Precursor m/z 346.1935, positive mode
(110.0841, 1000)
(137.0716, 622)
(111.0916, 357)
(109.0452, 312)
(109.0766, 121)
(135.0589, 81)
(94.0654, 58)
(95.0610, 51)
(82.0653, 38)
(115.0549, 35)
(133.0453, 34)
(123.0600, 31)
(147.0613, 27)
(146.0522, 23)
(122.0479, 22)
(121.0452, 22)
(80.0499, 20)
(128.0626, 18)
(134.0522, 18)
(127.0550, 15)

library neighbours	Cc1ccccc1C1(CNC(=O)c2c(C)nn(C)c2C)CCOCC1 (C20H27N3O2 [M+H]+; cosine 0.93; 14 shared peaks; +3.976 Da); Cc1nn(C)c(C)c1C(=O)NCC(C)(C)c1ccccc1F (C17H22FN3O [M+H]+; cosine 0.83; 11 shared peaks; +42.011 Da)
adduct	[M+H]+
formula	C19H24FN3O2
fragments	111.0916 C6H11N2+; 110.0841 C6H10N2+; 109.0452 C7H6F+; 94.0654 C6H8N+; 82.0653 C5H8N+
smiles	C(=O)(NCC1(c2ccc(F)cc2)CCOCC1)c1c(C)nn(C)c1C
instrument	Bruker timsTOF Pro 2
collision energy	60 eV
ccs	186.4
